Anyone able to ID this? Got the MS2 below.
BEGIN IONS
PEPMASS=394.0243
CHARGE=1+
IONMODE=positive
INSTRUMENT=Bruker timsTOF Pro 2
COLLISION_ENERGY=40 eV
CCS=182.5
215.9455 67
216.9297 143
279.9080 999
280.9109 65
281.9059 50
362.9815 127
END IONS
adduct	[M+H]+
neutral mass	393.0158
precursor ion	C13H18BrFN3O3S+
fragments	362.9815 C12H13BrFN2O3S+, 279.9080 C7H4BrFNO3S+, 215.9455 C7H4BrFNO+
neutral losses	CH5N (methylamine) to 362.9815
formula	C13H17BrFN3O3S
rdbe	6
groups	amide, secondary amine, sulfonamide, benzene ring, piperidine, aryl fluoride, aryl bromide
smiles	CNC1CCCN(C(=O)c2cc(F)cc(S(N)(=O)=O)c2Br)C1
